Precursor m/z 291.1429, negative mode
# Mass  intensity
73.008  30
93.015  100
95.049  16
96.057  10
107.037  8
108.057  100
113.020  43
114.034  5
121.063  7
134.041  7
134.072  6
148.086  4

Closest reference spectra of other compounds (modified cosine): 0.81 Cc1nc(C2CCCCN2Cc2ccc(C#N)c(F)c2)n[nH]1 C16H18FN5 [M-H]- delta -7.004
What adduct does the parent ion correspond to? [M-H]-
So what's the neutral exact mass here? 292.1500
Candidate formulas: C10H24N6S2 (-0.7 ppm), C15H18F2N4 (+0.8 ppm), C10H21FN6OS (+6.9 ppm), C8H21N8O2P (-8.0 ppm); 19 CHNOPSFCl formulas within 10 ppm
What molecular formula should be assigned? C15H18F2N4
Main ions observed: 134.041 C8H5FN-, 113.020 C6H3F2-, 108.057 C5H6N3-, 107.037 C4H3N4-, 96.057 C4H6N3-, 95.049 C4H5N3-, 93.015 C6H2F-, 73.008 C6H-
Q: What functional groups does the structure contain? tertiary amine; benzene ring; piperidine; aryl fluoride
Structure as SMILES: Cc1nc(C2CCCCN2Cc2cccc(F)c2F)n[nH]1
Title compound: 1-[(2,3-difluorophenyl)methyl]-2-(5-methyl-1H-1,2,4-triazol-3-yl)piperidine
MS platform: Bruker timsTOF Pro 2
Which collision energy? 60 eV
CCS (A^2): 169.2
